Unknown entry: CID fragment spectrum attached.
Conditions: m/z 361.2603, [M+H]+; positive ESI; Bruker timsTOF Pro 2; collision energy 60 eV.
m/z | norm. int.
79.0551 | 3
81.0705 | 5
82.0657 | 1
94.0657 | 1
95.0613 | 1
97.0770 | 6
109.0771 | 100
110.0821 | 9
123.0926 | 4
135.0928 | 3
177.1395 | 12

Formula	C20H32N4O2
Smiles	Cn1cc(CN2CCN(C(=O)C3CCCO3)CC2)c(C2CCCCC2)n1
